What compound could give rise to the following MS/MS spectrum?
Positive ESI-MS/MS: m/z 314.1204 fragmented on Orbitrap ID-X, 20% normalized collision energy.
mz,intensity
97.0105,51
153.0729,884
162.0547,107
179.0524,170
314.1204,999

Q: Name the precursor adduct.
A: [M+H]+
Q: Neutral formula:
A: C18H19NO2S
Q: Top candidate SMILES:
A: CC(=O)c1cccc(NC(=O)c2csc3c2CCC(C)C3)c1
